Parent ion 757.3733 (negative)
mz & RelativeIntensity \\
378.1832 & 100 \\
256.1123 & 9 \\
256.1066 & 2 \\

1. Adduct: [2M-H]-
2. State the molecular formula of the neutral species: C22H25N3O3
3. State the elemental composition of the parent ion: C44H49N6O6-
4. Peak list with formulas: 378.1832 C22H24N3O3-
5. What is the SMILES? Cc1cccc(C)c1OC1CCN(C(=O)c2ccc3c(c2)[nH]c(=O)n3C)CC1
6. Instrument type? Bruker timsTOF Pro 2
7. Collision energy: 20/40/60 eV combined
8. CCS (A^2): 281.1
